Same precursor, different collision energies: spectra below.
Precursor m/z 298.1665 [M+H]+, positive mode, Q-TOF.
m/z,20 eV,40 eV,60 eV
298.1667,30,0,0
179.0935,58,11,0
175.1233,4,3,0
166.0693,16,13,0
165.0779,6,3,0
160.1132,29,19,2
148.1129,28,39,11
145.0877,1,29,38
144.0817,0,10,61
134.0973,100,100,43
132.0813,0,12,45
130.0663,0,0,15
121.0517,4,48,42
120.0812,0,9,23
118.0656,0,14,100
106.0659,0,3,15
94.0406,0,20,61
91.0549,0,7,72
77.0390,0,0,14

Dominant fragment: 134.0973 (C9H12N+) at low energy, 118.0656 (C8H8N+) at high energy.
fragments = 179.0935 C8H11N4O+; 160.1132 C11H14N+; 148.1129 C10H14N+; 145.0877 C10H11N+; 144.0817 C10H10N+; 134.0973 C9H12N+; 132.0813 C9H10N+; 130.0663 C9H8N+
formula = C16H19N5O
smiles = CC1CN(C)c2ccccc2CN1C(=O)c1nccnc1N
